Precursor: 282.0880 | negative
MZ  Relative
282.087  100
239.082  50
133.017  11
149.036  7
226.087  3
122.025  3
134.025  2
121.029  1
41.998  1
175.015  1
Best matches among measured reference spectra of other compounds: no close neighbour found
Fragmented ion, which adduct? [M-H]-
Candidate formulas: C12H17ClF3NO (+0.7 ppm), C11H17F3NO2P (+1.3 ppm), C15H13N3O3 (-1.5 ppm), C10H14ClN7O (+1.6 ppm), C7H15ClFN7O2 (-2.5 ppm); 16 CHNOPSFCl formulas within 5 ppm
Candidate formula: C15H13N3O3
Inferred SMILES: Cc1ccc(-n2c(-c3ccc(O)cc3O)n[nH]c2=O)cc1
Instrument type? Orbitrap ID-X
Which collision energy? NCE 20%
